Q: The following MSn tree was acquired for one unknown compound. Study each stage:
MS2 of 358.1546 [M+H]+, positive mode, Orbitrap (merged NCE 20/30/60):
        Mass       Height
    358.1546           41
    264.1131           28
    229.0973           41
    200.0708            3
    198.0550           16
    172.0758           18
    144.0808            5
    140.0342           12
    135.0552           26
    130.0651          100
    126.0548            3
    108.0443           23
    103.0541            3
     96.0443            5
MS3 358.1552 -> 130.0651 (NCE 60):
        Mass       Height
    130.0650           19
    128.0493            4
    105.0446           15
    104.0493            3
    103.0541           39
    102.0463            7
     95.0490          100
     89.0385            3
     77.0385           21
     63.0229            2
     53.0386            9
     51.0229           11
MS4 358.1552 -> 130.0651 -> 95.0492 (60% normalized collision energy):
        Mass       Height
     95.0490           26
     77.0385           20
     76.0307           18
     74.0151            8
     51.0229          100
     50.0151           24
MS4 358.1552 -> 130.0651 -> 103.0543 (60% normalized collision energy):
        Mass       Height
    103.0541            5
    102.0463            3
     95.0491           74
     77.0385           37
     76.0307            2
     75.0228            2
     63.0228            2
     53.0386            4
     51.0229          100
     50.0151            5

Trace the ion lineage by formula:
C22H20N3O2+ -(C13H12N2O2)-> C9H8N+ -(CHN)-> C8H7+
Formula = C22H19N3O2
Smiles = c1ccccc1Oc1ccncc1C(=O)N(C)Cc1cc2ccccc2[nH]1
